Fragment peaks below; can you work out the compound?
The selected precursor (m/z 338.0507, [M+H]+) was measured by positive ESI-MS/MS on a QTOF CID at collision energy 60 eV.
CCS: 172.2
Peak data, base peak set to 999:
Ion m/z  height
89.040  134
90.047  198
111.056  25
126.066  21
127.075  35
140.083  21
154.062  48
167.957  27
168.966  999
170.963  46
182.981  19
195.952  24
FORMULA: C14H16BrN3O2
SMILES: COc1c(NC(=O)Cc2ccc(Br)cc2)c(C)nn1C
